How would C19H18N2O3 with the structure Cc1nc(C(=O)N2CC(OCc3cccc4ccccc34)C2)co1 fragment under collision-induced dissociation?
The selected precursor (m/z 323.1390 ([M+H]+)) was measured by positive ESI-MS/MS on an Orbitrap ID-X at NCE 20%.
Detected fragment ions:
MZ|height|annotation
127.0498|0.05|C5H7N2O2+
128.0338|0.26|
139.0498|0.33|C6H7N2O2+
141.0695|0.93|C11H9+
155.0851|0.11|C12H11+
165.0658|0.05|C8H9N2O2+
167.0852|1.00|C13H11+
169.0606|0.08|C7H9N2O3+
179.0853|0.59|C14H11+
197.0958|0.09|C14H13O+
293.1284|0.04|C18H17N2O2+
